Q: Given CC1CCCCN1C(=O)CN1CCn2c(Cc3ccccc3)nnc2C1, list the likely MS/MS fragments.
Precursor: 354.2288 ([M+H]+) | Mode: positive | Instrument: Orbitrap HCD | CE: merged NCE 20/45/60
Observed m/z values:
tall, above 30% of base peak | 354.229,227.129
medium, 5-30% | 214.122,213.114,199.123,56.049,190.098,91.054,172.087,198.115,144.081,96.081,171.092,118.065,197.108
short, below 5% | 199.098,104.062,98.096,183.149,156.081
